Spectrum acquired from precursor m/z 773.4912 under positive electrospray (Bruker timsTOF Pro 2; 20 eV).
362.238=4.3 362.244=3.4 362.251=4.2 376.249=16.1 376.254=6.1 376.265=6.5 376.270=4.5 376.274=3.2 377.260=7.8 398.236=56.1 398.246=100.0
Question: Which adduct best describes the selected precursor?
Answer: [2M+Na]+
Question: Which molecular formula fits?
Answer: C21H33N3O3
Question: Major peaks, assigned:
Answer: 362.244 C20H32N3O3+
Question: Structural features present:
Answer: amide, methoxy, tertiary amine, benzene ring, morpholine
Question: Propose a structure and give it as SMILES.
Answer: COc1ccccc1CCNC(=O)CN1CCOC2CC(N(C)C)CCC21
Question: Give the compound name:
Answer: 2-[7-(dimethylamino)-octahydro-2H-1,4-benzoxazin-4-yl]-N-[2-(2-methoxyphenyl)ethyl]acetamide
